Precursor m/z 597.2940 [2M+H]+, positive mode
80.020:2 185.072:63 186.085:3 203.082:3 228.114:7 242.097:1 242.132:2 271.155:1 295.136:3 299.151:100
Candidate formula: C16H18N4O2
What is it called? 4-(3-benzyl-1H-pyrazole-5-carbonyl)-1-methylpiperazin-2-one
Suggested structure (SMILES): CN1CCN(C(=O)c2cc(Cc3ccccc3)n[nH]2)CC1=O
Instrument: Bruker timsTOF Pro 2
Energy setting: stepped 20/40/60 eV
CCS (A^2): 279.5
